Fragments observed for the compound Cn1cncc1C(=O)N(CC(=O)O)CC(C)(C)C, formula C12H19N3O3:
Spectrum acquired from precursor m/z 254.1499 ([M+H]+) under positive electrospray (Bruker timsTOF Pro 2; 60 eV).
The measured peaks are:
> (68.050,22)
> (81.046,757)
> (82.053,1000)
> (83.061,489)
> (95.025,53)
> (95.061,218)
> (96.069,138)
> (108.056,30)
> (109.040,211)
> (110.072,87)
> (111.056,43)
> (124.089,29)
> (138.067,549)
Collision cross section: 159.9
